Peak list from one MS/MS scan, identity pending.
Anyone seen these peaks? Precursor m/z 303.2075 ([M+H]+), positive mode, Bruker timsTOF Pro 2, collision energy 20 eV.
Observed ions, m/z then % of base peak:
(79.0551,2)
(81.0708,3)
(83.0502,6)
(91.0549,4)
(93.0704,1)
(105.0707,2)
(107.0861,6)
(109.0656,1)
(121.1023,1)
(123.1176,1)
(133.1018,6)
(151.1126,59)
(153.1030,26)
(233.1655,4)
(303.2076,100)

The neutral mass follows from [M+H]+ as 303.2075 - 1.0073 = 302.2002 Da.
Against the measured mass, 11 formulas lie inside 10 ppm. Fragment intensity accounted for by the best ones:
C15H27FN2O3 -1.1 ppm, 78%
C18H26N2O2 +2.6 ppm, 91%
C16H31O3P -2.8 ppm, 57%
C11H23FN8O +7.7 ppm, 91%
C15H30N2O2S -8.5 ppm, 78%
Result: C18H26N2O2 (+2.6 ppm, RDBE 7). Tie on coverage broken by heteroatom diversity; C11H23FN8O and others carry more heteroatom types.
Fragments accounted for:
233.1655 C14H21N2O+, loss of C4H6O
153.1030 C8H13N2O+, loss of C10H14O
151.1126 C10H15O+, loss of C8H12N2O
133.1018 C10H13+, loss of C8H14N2O2
107.0861 C8H11+, loss of C10H16N2O2
91.0549 C7H7+, loss of C11H20N2O2
83.0502 C5H7O+, loss of C13H20N2O
For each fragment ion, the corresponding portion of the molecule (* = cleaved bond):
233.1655 *C(NCc1noc2c1CCCC2)C1(*)CCCC1
153.1030 *NCc1noc2c1CCCC2
151.1126 *C1C2CCOC2C12CCCC2
Taken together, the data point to C1CCc2c(CNC3C4CCOC4C34CCCC4)noc2C1 (C18H26N2O2).
